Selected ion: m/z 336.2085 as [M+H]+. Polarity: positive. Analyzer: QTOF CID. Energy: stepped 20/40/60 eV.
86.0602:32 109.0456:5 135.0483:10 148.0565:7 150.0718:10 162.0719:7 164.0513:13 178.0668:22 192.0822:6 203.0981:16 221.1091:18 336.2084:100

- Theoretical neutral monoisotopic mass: 335.2009
- Which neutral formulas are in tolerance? C18H26FN3O2 (+0.9 ppm), C11H26FN9S (-1.1 ppm), C16H25F4N3 (+8.2 ppm); 19 CHNOPSFCl formulas within 10 ppm
- Anyone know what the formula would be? C18H26FN3O2
- Formula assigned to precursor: C18H27FN3O2+
- Fragment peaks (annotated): 221.1091 C12H14FN2O+; 203.0981 C12H12FN2+; 178.0668 C10H9FNO+; 164.0513 C9H7FNO+; 162.0719 C10H9FN+; 150.0718 C9H9FN+; 135.0483 C8H6FN+; 86.0602 C4H8NO+
- Substructures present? amide, alcohol, tertiary amine, aniline nitrogen, benzene ring, piperazine, aryl fluoride
- Structure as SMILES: CN1CCN(c2ccc(F)cc2C(=O)NC2CCC(O)CC2)CC1
